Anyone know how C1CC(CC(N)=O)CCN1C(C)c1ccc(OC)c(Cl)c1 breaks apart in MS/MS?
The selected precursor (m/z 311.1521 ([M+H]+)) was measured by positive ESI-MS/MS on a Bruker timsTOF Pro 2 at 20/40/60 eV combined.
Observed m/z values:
77.0398 3 C6H5+
91.0547 5 C7H7+
103.0549 10 C8H7+
118.0419 2
119.0501 9 C8H7O+
126.0924 5 C7H12NO+
133.0659 4 C9H9O+
134.0733 23
143.1186 13 C7H15N2O+
154.0190 10 C8H7ClO+
169.0420 100 C9H10ClO+
311.1527 2 C16H24ClN2O2+
CCS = 173.7
